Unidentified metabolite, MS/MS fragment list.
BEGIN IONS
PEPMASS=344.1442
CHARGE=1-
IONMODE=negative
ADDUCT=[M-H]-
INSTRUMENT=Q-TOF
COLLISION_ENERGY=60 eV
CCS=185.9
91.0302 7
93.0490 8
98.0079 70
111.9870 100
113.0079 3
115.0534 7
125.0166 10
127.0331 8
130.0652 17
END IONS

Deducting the [M-H]- adduct from the precursor gives 344.1442 + 1.0073 = 345.1515 Da.
Of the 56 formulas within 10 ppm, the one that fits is C18H23N3O2S (+1.1 ppm, RDBE 9).
Which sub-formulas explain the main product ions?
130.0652 C9H8N-, loss of C9H14N2O2S
127.0331 C5H7N2S-, loss of C13H15NO2
125.0166 C5H5N2S-, loss of C13H17NO2
115.0534 C9H7-, loss of C9H15N3O2S
98.0079 C4H4NS-, loss of C14H18N2O2
The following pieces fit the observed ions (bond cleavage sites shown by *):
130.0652 *N(*)C1CCc2ccccc21
127.0331 *NCc1cnc(C)s1
125.0166 *NCc1cnc(C)s1
115.0534 *C1CCc2ccccc21
The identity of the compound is Cc1ncc(CNC(=O)N(CCCO)C2CCc3ccccc32)s1, formula C18H23N3O2S.
